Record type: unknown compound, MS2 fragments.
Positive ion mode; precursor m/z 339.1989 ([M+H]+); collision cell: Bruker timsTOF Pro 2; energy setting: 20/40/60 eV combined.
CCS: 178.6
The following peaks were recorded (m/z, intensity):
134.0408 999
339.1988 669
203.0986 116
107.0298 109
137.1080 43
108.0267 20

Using [M+H]+, the arithmetic 339.1989 - 1.0073 gives 338.1916 Da for M.
At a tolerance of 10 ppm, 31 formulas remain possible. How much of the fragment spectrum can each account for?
C17H24F2N4O -0.6 ppm, 100%
C19H28ClFN2 -2.6 ppm, 89%
C20H23FN4 +2.8 ppm, 98%
C17H27FN4S -7.2 ppm, 98%
Candidate C20H23FN4 preferred (+2.8 ppm, RDBE 11); candidates such as C17H24F2N4O achieve the same coverage only with more heteroatom kinds.
The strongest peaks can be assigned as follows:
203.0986 C12H12FN2+, loss of C8H12N2
137.1080 C8H13N2+, loss of C12H11FN2
134.0408 C8H5FN+, loss of C12H19N3
107.0298 C7H4F+, loss of C13H20N4
Give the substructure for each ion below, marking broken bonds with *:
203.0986 *C1CCN(Cc2ccc(F)c(C#N)c2)C1
137.1080 *n1c(C)nc2c1CCCC2
134.0408 *Cc1ccc(F)c(C#N)c1
107.0298 *Cc1ccc(F)c(*)c1
Best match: 2-fluoro-5-{[3-(2-methyl-4,5,6,7-tetrahydro-1H-1,3-benzodiazol-1-yl)pyrrolidin-1-yl]methyl}benzonitrile (C20H23FN4), SMILES C1CCCc2nc(C)n(C3CCN(Cc4ccc(F)c(C#N)c4)C3)c21
